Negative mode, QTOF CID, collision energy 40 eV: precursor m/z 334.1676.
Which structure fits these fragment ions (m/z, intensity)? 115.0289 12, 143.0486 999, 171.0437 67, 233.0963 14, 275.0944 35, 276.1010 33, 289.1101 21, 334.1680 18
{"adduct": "[M-H]-", "formula": "C19H21N5O", "smiles": "CN(C)CC(NC(=O)c1ccc(-c2ncn[nH]2)cc1)c1ccccc1", "name": "N-[2-(dimethylamino)-1-phenylethyl]-4-(1H-1,2,4-triazol-5-yl)benzamide"}
